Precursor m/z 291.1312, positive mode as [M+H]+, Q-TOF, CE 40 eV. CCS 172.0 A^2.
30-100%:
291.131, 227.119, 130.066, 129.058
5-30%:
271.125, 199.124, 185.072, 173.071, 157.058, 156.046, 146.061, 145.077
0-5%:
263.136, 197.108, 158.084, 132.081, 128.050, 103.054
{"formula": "C16H16F2N2O", "groups": "amide, benzene ring, pyridine", "smiles": "O=C(NCCC1CC(F)(F)C1)c1ccnc2ccccc12"}
